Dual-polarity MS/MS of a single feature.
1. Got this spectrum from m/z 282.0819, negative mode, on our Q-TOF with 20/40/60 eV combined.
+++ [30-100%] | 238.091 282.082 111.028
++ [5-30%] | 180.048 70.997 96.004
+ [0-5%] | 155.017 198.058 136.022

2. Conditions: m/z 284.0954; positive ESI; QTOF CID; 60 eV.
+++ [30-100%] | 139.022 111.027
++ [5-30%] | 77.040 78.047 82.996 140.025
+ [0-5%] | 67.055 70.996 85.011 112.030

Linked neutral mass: 283.0892 from 282.0819 as [M-H]-, 283.0881 from 284.0954 as [M+H]+
{"formula": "C13H17NO4S", "fragments": "from the [M-H]- precursor, 238.091 C12H16NO2S-; 180.048 C9H10NOS-; 111.028 C6H7S-; 96.004 C5H4S-", "smiles": "Cc1scc(C(=O)N2CCOCC2CC(=O)O)c1C"}
